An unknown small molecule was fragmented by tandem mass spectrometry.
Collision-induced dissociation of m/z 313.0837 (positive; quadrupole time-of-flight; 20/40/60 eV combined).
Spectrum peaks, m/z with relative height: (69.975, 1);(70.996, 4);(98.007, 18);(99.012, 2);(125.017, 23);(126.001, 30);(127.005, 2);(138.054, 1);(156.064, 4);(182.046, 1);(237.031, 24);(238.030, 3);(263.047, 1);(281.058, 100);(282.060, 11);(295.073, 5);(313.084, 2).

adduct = [M+H]+
formula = C11H15F3N2O3S
smiles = COCCN(CC(O)C(F)(F)F)C(=O)c1cc(C)sn1
name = N-(2-methoxyethyl)-5-methyl-N-(3,3,3-trifluoro-2-hydroxypropyl)-1,2-thiazole-3-carboxamide
